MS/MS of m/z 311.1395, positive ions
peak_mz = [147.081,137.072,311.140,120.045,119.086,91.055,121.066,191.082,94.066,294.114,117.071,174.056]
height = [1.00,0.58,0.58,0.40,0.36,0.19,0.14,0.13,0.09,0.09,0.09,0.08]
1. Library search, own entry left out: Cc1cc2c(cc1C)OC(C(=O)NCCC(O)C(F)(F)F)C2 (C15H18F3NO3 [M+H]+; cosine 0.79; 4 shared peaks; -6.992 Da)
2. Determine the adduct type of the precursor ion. [M+H]+
3. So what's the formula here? C18H18N2O3
4. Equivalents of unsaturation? 11
5. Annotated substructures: amide; benzene ring
6. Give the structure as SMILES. C1CC(C(=O)Nc2ccc(C(N)=O)cc2)Oc2ccc(C)cc21
7. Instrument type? Bruker timsTOF Pro 2
8. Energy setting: stepped 20/40/60 eV
9. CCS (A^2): 185.8
